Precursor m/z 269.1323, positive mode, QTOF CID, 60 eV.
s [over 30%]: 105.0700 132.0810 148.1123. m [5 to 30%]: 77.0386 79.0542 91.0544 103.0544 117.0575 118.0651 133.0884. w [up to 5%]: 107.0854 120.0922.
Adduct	[M+H]+
Formula	C13H20N2O2S
Groups	aniline nitrogen; sulfonamide; benzene ring; piperazine
Smiles	C1CN(c2cccc(C)c2C)CCN1S(C)(=O)=O
